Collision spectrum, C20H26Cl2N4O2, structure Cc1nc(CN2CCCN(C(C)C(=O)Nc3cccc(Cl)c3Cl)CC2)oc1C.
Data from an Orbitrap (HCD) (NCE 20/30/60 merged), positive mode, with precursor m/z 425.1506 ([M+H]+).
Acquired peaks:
42.0337	8	C2H4N+
58.0649	23	C3H8N+
70.0648	43	C4H8N+
72.0805	10	C4H10N+
82.0648	16	C5H8N+
84.0805	24	C5H10N+
86.0597	8	C4H8NO+
96.0805	19	C6H10N+
110.0598	45	C6H8NO+
112.0992	72	C6H12N2+
126.1148	9	C7H14N2+
127.1227	11	C7H15N2+
131.0602	7	C8H7N2+
139.1227	22	C8H15N2+
188.0027	11	C8H8Cl2N+
236.1759	71	C13H22N3O+
254.0132	27	C12H10Cl2NO+
328.0978	94	C15H20Cl2N3O+
347.1191	15
425.1509	100	C20H27Cl2N4O2+
